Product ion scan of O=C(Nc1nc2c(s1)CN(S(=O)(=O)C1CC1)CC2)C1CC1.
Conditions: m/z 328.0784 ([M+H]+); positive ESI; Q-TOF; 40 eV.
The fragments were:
127.0327 <97> = C5H7N2S+; 134.0275 <5> = C4H8NO2S+; 139.0330 <11> = C6H7N2S+; 154.0436 <7> = C6H8N3S+; 155.0513 <6>; 177.0490 <2> = C9H9N2S+; 260.0523 <100> = C9H14N3O2S2+
CCS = 176.9
